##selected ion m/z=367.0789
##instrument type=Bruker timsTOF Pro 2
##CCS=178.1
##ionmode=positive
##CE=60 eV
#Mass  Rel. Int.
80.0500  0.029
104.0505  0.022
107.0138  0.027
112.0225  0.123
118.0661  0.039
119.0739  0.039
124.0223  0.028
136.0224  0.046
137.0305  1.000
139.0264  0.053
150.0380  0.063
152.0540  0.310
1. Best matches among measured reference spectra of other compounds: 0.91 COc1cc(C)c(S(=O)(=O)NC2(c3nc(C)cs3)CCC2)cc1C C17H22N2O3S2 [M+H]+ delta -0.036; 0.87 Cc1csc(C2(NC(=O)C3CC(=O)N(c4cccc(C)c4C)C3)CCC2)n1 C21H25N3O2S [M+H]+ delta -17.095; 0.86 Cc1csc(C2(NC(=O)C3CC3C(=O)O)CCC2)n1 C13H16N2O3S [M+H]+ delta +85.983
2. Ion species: [M+H]+
3. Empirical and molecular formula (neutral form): C16H18N2O4S2
4. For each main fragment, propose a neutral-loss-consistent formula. 152.0540 C8H10NS+, 150.0380 C8H8NS+, 137.0305 C7H7NS+, 136.0224 C7H6NS+, 112.0225 C5H6NS+
5. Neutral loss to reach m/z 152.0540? C8H9NO4S
6. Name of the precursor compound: N-[1-(4-methyl-1,3-thiazol-2-yl)cyclobutyl]-2,3-dihydro-1,4-benzodioxine-5-sulfonamide
7. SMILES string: c1ccc(S(=O)(=O)NC2(c3nc(C)cs3)CCC2)c2c1OCCO2
